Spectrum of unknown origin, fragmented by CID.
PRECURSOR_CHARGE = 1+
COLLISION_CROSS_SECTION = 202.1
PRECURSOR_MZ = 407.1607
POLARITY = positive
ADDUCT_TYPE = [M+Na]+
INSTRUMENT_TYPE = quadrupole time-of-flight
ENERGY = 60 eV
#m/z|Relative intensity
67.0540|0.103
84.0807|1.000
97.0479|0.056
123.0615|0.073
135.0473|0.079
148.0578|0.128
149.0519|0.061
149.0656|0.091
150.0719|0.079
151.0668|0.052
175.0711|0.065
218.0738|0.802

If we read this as [M+Na]+, the neutral should be 407.1607 - 22.9892 = 384.1715 Da.
Taking C19H21FN6O2 from the 91 candidates at 10 ppm (+1.2 ppm error, RDBE 12).
Proposed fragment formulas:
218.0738 C11H9FN3O+, loss of C8H12N3NaO
84.0807 C5H10N+, loss of C14H11FN5NaO2
67.0540 C5H7+, loss of C14H14FN6NaO2
Here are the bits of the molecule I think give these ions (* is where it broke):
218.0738 *C(=O)Nc1cc(C)n(-c2cccc(F)c2)n1
84.0807 *NC1(*)CCCC1
67.0540 *C1(*)CCCC1
Structure: Cc1nc(C2(NC(=O)Nc3cc(C)n(-c4cccc(F)c4)n3)CCCC2)no1 (C19H21FN6O2).
